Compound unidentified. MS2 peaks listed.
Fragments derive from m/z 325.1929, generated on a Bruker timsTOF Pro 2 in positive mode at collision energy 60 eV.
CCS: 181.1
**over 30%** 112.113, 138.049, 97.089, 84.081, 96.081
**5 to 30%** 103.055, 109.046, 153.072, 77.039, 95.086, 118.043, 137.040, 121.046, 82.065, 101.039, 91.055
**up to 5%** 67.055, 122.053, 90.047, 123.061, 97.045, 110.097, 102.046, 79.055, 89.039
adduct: [M+H]+
formula: C17H25FN2O3
smiles: c1cc(F)c(OC)cc1C(C)NC(=O)N1CCCC1C(C)(C)O
